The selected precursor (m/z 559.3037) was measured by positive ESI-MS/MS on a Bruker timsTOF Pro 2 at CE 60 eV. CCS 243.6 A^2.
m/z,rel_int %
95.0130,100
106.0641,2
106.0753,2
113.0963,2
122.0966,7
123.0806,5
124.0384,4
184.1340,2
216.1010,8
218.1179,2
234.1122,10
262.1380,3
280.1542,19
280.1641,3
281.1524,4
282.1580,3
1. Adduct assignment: [2M+H]+
2. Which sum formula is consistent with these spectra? C15H21NO4
3. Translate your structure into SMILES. CCOC1CC(O)C12CCN(C(=O)c1ccoc1)CC2
